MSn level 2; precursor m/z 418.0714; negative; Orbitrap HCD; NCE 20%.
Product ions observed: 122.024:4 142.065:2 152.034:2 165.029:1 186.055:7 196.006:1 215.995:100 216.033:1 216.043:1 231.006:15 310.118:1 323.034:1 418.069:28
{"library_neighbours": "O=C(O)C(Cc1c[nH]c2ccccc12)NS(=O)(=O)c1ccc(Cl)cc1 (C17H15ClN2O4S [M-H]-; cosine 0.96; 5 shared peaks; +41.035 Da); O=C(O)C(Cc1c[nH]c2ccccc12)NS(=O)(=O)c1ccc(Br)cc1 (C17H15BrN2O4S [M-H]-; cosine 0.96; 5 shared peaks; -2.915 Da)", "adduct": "[M-H]-", "candidate_formulas": "C18H17N3O7S (-0.1 ppm), C10H19ClFN7O6S (-0.8 ppm), C15H24ClF2NO4S2 (-4.0 ppm), C11H19F5NO8P (+4.4 ppm), C22H9N7O3 (+4.7 ppm); 117 CHNOPSFCl formulas within 5 ppm", "formula": "C18H17N3O7S", "smiles": "COc1ccc(S(=O)(=O)NC(Cc2c[nH]c3ccccc23)C(=O)O)cc1[N+](=O)[O-]"}
